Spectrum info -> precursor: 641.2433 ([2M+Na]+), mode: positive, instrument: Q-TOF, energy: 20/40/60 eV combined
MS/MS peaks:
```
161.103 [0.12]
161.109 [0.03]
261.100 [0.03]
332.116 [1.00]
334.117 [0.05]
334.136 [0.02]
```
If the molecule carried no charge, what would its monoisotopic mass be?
309.1259
Candidate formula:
C13H19N5O2S
Formula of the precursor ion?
C26H38N10NaO4S2+
Top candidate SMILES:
CCc1nn(C)c(CC)c1S(=O)(=O)Nc1nccc(C)n1
